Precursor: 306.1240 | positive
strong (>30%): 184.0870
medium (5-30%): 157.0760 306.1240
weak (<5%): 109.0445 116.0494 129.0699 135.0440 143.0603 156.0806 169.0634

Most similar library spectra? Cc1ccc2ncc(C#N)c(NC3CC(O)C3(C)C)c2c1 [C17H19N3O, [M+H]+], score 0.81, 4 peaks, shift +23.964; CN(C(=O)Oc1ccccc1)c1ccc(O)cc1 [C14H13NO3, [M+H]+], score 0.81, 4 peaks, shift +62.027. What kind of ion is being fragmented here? [M+H]+. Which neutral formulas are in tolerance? C18H15N3O2 (+1.0 ppm), C15H16FN3O3 (-2.8 ppm), C10H19N5O4S (+3.1 ppm), C7H18ClF2N7O2 (-3.7 ppm); 19 CHNOPSFCl formulas within 5 ppm. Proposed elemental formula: C18H15N3O2. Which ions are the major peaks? 184.0870 C11H10N3+; 157.0760 C10H9N2+. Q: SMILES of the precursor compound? n12nc(C)cc1-c1ccccc1NC2c1ccc2c(c1)OCO2. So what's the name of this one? 5-Benzo[1,3]dioxol-5-yl-2-methyl-5,6-dihydro-pyrazolo[1,5-c]quinazoline. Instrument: Orbitrap ID-X. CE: 45% (normalized).
